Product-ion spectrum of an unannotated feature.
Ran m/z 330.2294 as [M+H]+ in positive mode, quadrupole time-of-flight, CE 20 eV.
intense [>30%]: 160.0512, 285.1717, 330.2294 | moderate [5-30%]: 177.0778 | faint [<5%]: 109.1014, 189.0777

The [M+H]+ assignment implies a neutral mass of 330.2294 - 1.0073 = 329.2221 Da.
11 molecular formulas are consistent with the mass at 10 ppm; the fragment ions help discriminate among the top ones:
C10H29ClFN9 +0.8 ppm, 91%
C18H27N5O +1.7 ppm, 100%
C18H35NS2 +3.1 ppm, 77%
C17H31NO5 +5.8 ppm, 66%
The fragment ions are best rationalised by C18H27N5O (delta +1.7 ppm, RDBE 8).
Annotated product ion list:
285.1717 C16H21N4O+, loss of dimethylamine or ethylamine (C2H7N)
189.0777 C9H9N4O+, loss of C9H19N
177.0778 C8H9N4O+, loss of C10H19N
160.0512 C8H6N3O+, loss of C10H22N2
So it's n1cn(C)c2ncc(C(=O)NCC(C3CCCCC3)N(C)C)cc12, which fits C18H27N5O.
